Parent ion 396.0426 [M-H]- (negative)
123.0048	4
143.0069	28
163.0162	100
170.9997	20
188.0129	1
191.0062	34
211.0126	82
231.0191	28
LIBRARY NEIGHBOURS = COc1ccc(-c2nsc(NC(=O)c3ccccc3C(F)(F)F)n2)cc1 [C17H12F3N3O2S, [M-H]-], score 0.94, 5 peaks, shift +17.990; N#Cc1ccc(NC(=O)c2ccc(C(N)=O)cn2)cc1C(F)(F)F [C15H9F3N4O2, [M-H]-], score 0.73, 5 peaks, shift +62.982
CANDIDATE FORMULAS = C17H11F4N3O2S (-2.4 ppm), C17H18Cl2N3O2P (-3.8 ppm), C12H14F6NO5P (-3.8 ppm), C12H15ClF2N5O4P (-4.9 ppm), C20H5F2N7O (-6.3 ppm); 199 CHNOPSFCl formulas within 10 ppm
FORMULA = C17H11F4N3O2S
FRAGMENTS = 123.0048 C7HF2-
SMILES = COc1ccc(-c2nsc(NC(=O)c3ccc(F)cc3C(F)(F)F)n2)cc1
INSTRUMENT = Bruker timsTOF Pro 2
COLLISION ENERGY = 60 eV
CCS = 187.8
